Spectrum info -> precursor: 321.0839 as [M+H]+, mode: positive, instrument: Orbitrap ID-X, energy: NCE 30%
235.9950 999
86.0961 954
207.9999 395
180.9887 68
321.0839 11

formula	C14H16N4OS2
fragments	235.9950 C9H6N3OS2+; 207.9999 C8H6N3S2+; 86.0961 C5H12N+
smiles	C1CCCN(C(c2ccsc2)c2sc3ncnn3c2O)C1
